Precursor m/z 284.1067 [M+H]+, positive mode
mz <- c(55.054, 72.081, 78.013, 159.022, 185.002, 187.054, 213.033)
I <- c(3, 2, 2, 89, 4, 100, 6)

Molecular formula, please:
C12H17N3O3S
Top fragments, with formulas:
213.033 C8H9N2O3S+, 187.054 C7H11N2O2S+, 185.002 C6H5N2O3S+, 159.022 C5H7N2O2S+
SMILES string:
CCOC(=O)c1sc(NC(=O)NCC2CC2)nc1C
MS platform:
Orbitrap ID-X
CE:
30% (normalized)
